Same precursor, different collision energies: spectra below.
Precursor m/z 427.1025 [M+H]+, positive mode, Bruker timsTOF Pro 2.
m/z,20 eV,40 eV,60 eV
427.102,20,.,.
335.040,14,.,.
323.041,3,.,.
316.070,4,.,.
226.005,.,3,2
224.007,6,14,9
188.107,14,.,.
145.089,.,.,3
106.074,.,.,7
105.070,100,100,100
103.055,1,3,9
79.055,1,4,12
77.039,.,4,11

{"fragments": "335.040 C15H16BrN2O2+, 224.007 C10H11BrN+, 188.107 C12H14NO+, 105.070 C8H9+, 79.055 C6H7+, 77.039 C6H5+", "formula": "C22H23BrN2O2", "smiles": "Cc1ccc(CN2C(=O)CCC2C(=O)Nc2cc3c(cc2Br)CCC3)cc1"}
